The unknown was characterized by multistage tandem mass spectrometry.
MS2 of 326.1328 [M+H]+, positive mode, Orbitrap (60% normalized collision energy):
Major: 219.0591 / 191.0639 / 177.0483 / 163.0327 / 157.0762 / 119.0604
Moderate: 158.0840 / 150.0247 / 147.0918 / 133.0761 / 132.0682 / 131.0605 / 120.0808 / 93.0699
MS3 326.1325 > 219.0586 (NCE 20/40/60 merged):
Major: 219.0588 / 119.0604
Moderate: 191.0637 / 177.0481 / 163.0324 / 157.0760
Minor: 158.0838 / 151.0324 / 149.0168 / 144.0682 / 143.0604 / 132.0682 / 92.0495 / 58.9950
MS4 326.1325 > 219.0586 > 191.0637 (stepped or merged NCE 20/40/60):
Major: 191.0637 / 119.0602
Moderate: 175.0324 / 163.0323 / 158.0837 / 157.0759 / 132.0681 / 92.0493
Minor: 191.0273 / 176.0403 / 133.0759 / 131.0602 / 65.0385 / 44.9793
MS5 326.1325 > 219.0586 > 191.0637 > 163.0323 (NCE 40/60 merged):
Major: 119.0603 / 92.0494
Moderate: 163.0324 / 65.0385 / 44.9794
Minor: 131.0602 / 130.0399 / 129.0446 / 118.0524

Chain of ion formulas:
C18H20N3OS+ -(C7H9N)-> C11H11N2OS+ -(CO)-> C10H11N2S+ -(C2H4)-> C8H7N2S+
{"formula": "C18H19N3OS", "smiles": "c1cc(NC(=O)CSc2nc3ccccc3n2CC)ccc1C"}
